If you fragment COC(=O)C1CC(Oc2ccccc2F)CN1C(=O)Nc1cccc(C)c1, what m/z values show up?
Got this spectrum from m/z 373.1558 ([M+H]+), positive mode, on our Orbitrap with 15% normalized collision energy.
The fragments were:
76.0390 5
163.0554 3 C10H8FO+
180.0819 16 C10H11FNO+
238.0876 100 C12H13FNO3+
240.1033 83 C12H15FNO3+
313.1354 9 C18H18FN2O2+
373.1566 26 C20H22FN2O4+
